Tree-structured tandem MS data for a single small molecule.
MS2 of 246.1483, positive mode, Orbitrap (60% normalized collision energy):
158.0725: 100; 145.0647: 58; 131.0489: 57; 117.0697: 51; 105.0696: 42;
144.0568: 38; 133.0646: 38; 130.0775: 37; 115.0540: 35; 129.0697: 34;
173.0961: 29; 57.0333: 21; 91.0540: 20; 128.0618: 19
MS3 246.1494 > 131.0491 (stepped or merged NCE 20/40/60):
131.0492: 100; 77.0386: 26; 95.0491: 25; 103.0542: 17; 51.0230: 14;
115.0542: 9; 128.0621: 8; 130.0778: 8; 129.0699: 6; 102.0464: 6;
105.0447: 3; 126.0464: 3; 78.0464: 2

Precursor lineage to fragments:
C15H20NO2+ -(C6H13NO)-> C9H7O+
adduct	[M+H]+
formula	C15H19NO2
smiles	CCC(=O)NCC1CC1c1cccc2c1CCO2
name	Tasimelteon
